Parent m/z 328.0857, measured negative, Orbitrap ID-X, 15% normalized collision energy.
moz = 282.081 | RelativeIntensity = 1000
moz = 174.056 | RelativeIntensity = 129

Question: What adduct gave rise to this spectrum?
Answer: [M+HCOO]-
Question: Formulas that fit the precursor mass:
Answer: C11H19F2NOS2 (-0.4 ppm), C13H17NO4S (-1.2 ppm), C13H15ClFN3O (-4.5 ppm); 12 CHNOPSFCl formulas within 5 ppm
Question: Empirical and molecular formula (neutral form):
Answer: C13H17NO4S
Question: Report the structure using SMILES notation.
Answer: CC(C(=O)NC1c2ccccc2CC1O)S(C)(=O)=O
